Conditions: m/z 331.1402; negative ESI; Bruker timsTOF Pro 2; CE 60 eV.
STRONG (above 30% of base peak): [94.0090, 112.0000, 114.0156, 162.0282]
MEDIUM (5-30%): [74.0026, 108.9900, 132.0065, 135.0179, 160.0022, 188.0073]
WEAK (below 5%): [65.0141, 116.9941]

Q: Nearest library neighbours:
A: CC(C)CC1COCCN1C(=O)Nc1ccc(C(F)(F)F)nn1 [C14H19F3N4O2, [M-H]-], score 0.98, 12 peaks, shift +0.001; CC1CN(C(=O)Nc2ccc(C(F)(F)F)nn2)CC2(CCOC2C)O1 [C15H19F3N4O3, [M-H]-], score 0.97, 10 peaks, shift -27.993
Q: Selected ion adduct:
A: [M-H]-
Q: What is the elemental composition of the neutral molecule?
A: C14H19F3N4O2
Q: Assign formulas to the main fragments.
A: 162.0282 C5H3F3N3-; 114.0156 C5H2F2N-; 112.0000 C5F2N-
Q: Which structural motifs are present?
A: urea; morpholine; trifluoromethyl
Q: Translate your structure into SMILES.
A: FC(F)(F)c1ccc(NC(=O)N2CCOC(C(C)(C)C)C2)nn1
